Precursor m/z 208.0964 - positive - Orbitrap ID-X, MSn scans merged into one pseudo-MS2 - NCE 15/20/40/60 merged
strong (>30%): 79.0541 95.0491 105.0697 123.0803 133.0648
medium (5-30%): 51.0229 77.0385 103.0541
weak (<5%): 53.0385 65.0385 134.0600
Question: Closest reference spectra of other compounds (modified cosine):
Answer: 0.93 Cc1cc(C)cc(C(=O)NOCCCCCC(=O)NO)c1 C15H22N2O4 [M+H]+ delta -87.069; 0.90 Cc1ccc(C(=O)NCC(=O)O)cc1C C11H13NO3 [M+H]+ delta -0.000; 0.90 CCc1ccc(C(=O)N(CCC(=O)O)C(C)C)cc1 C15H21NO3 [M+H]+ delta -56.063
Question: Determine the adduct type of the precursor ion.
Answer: [M+H]+
Question: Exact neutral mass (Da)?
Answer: 207.0895
Question: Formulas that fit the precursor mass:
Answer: C9H15F2NS (-1.0 ppm), C11H13NO3 (-2.0 ppm), C6H14ClN5O (+2.1 ppm); 4 CHNOPSFCl formulas within 5 ppm
Question: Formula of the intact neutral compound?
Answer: C11H13NO3
Question: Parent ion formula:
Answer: C11H14NO3+
Question: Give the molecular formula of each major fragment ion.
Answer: 133.0648 C9H9O+, 105.0697 C8H9+, 103.0541 C8H7+, 77.0385 C6H5+
Question: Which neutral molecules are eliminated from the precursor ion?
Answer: C2H5NO2 (glycine) to 133.0648
Question: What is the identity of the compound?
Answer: 3,5-dimethylbenzoic acid glycine
Question: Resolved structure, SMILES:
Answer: Cc1cc(C)cc(C(=O)NCC(=O)O)c1
